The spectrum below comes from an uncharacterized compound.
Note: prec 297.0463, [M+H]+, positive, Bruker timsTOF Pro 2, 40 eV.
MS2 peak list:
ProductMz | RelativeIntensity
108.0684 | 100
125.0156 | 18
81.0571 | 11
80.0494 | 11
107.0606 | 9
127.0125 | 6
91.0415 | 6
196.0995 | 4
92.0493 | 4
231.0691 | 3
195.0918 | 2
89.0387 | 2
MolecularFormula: C13H13ClN2O2S. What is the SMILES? O=S(=O)(Nc1ncccc1C)c1ccc(Cl)c(C)c1.
